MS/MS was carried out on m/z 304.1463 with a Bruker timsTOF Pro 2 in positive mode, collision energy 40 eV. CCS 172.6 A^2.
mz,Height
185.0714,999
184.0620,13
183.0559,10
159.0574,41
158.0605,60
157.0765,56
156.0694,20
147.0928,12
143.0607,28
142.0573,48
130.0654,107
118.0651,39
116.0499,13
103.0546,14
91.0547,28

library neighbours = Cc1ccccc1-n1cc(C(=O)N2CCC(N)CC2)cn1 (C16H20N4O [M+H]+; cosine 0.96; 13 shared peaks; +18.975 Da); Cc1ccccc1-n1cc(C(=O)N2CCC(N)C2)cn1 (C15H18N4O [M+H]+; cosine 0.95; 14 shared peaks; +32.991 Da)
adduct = [M+H]+
formula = C16H18FN3O2
name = 2-(fluoromethyl)-4-[1-(2-methylphenyl)-1H-pyrazole-4-carbonyl]morpholine
smiles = Cc1ccccc1-n1cc(C(=O)N2CCOC(CF)C2)cn1
